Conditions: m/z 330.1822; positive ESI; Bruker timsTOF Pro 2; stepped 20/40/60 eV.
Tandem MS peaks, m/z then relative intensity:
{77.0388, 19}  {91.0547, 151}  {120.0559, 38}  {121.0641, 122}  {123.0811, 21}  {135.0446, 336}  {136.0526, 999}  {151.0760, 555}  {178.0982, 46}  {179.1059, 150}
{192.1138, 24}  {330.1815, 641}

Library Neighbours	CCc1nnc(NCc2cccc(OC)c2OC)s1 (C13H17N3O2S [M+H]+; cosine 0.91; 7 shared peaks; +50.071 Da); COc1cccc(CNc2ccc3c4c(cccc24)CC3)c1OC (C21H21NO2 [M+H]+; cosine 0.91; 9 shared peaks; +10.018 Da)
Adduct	[M+H]+
Candidate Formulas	C18H23N3O3 (+3.0 ppm), C16H20FN7 (-4.6 ppm), C18H23F4N (-5.3 ppm); 34 CHNOPSFCl formulas within 10 ppm
Formula	C18H23N3O3
Precursor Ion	C18H24N3O3+
Smiles	COc1cccc(CNc2ccc(N3CCOCC3)cn2)c1OC
Name	N-[(2,3-dimethoxyphenyl)methyl]-5-(morpholin-4-yl)pyridin-2-amine
